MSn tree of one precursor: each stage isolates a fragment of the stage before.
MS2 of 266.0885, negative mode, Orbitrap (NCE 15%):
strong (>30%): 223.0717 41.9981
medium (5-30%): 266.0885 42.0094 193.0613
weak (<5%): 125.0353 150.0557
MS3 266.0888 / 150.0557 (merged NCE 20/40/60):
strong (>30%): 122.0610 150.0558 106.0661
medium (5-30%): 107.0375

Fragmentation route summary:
C10H12N5O4-, minus C2H4N4O2 gives C8H8NO2-
Question: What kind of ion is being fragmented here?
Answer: [M-H]-
Question: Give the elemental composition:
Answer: C10H13N5O4
Question: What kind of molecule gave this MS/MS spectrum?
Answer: Pyrimidine 2,3-dideoxyribonucleosides
Question: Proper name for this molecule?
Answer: zidovudine [azt]
Question: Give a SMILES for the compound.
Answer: Cc1cn(C2CC(N=[N+]=[N-])C(CO)O2)c(=O)[nH]c1=O
